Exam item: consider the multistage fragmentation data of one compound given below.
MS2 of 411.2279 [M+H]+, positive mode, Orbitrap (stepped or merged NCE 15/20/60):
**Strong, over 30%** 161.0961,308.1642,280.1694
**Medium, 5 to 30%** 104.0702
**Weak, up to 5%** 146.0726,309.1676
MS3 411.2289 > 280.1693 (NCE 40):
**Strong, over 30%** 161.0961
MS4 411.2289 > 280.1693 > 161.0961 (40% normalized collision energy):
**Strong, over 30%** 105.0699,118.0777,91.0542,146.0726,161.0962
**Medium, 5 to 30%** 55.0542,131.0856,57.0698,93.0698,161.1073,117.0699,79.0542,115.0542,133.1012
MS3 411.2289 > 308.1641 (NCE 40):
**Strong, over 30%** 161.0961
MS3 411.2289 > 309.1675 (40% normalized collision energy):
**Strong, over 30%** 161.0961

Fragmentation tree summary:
C24H31N2O4+ -(C5H9NO3)-> C19H22NO+ -(C8H9N)-> C11H13O+
C24H31N2O4+ -(C4H9NO2)-> C20H22NO2+
formula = C24H30N2O4
smiles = COC(=O)CCNC(=O)C(Cc1ccccc1)NC(=O)c1ccc(C(C)(C)C)cc1
